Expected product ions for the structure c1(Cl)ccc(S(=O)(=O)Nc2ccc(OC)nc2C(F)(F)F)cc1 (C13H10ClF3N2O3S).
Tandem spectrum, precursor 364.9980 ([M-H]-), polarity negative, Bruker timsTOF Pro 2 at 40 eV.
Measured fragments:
High: 174.963 [C6H4ClO2S-] | Mid: 111.001, 349.976 [C12H6ClF3N2O3S-]
CCS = 172.2
